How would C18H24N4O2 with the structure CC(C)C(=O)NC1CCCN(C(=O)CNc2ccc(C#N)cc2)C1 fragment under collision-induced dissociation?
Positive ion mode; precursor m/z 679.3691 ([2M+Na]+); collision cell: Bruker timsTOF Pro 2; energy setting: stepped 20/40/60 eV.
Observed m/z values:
strong (>30%): 351.1798
medium (5-30%): 85.0526 134.0966
weak (<5%): 195.0684
